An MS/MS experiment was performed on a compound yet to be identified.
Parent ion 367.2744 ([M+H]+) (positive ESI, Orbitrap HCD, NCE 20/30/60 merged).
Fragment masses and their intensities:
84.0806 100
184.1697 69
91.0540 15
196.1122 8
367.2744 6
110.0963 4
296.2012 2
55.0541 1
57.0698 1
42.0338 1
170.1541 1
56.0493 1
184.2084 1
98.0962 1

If [M+H]+ is correct, the neutral compound is 367.2744 - 1.0073 = 366.2671 Da.
Entry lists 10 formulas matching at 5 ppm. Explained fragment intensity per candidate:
C24H34N2O 0.0 ppm, 100%
C14H32F2N8O +1.1 ppm, 89%
C16H38N4O3S +1.8 ppm, 86%
C21H35FN2O2 -3.1 ppm, 95%
C24H34N2O explains the most fragment signal, so it is taken as the formula (0.0 ppm, 9 rings plus double bonds).
Main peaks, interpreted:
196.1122 C14H14N+, loss of C10H21NO
184.1697 C11H22NO+, loss of C13H13N
110.0963 C7H12N+, loss of C17H23NO
91.0540 C7H7+, loss of C17H28N2O; benzyl/tropylium
84.0806 C5H10N+, loss of C19H25NO
Q: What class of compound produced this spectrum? Benzenoids > Benzene and substituted derivatives > Phenylmethylamines
The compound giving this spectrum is bepridil, C24H34N2O, SMILES CC(C)COCC(CN(Cc1ccccc1)c1ccccc1)N1CCCC1.
This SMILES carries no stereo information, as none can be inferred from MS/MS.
